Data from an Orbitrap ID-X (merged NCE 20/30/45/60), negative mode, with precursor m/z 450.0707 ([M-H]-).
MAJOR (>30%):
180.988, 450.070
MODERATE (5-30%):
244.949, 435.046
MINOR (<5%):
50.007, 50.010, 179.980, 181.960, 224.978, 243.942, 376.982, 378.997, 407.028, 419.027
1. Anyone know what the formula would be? C20H22ClN3O3S2
2. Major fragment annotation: 435.046 C19H18ClN3O3S2-; 407.028 C18H16ClN2O3S2-; 180.988 C9H6ClS-
3. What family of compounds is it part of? Organoheterocyclic compounds > Diazinanes > Piperazines
4. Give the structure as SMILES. COc1ccc(NS(=O)(=O)c2sc3ccc(Cl)cc3c2C)cc1N1CCNCC1
